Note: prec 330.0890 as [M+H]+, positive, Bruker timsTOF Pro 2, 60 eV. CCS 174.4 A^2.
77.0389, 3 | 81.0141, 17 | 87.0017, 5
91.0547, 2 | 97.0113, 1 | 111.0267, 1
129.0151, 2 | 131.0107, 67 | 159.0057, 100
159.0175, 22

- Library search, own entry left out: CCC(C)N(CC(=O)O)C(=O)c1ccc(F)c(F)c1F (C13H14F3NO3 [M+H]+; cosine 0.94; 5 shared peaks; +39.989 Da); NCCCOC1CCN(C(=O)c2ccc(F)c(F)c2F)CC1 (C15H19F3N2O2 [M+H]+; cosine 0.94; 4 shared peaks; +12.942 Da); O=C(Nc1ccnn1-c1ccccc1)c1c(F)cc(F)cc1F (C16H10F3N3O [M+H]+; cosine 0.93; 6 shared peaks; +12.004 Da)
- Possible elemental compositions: C14H14F3N3OS (+2.3 ppm), C11H15N5O5S (+7.1 ppm), C9H15N9OS2 (-7.2 ppm), C11H18F3N3OS2 (-7.9 ppm); 71 CHNOPSFCl formulas within 10 ppm
- Molecular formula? C14H14F3N3OS
- Formula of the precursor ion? C14H15F3N3OS+
- Do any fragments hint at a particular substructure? 77.0389 = phenyl
- Sum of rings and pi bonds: 8
- Inferred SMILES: CC(C)(C)c1nnc(CNC(=O)c2ccc(F)c(F)c2F)s1
